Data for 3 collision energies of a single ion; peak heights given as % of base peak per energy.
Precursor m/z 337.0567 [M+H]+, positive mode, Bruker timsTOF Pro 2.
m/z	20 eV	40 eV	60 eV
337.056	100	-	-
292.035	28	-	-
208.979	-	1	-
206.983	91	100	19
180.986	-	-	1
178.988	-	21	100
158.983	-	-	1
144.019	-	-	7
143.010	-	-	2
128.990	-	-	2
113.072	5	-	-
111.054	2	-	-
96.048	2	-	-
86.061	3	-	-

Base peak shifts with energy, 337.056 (C13H13ClF3N2O3+) first, then 178.988 (C7H3ClF3+) at the top of the ramp.
Formula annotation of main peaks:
292.035 C12H10ClF3NO2+; 206.983 C8H3ClF3O+; 178.988 C7H3ClF3+
What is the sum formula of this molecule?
C13H12ClF3N2O3
Output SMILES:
NC(=O)C1(O)CCN(C(=O)c2ccc(Cl)c(C(F)(F)F)c2)C1
